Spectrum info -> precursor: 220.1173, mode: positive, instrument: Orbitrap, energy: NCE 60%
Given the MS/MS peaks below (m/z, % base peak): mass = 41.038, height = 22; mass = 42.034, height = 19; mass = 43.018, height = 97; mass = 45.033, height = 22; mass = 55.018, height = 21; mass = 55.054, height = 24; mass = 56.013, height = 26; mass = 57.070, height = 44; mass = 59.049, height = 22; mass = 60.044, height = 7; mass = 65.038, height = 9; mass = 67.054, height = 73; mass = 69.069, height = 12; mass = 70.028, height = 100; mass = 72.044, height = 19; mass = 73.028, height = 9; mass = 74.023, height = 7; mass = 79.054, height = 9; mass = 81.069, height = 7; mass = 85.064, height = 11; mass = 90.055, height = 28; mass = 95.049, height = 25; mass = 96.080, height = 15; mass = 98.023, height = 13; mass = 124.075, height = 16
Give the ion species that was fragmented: [M+H]+. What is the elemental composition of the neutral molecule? C9H17NO5. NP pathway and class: Amino acids and Peptides; Small peptides. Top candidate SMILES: CC(C)(CO)C(O)C(=O)NCCC(=O)O. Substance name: pantothenic acid.
